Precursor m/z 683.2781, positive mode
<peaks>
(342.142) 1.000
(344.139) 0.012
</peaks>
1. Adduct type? [2M+H]+
2. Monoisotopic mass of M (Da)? 341.1351
3. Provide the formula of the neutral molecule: C16H18F3N3O2
4. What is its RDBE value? 8
5. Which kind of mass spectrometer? Bruker timsTOF Pro 2
6. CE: 20 eV
7. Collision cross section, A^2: 285.0
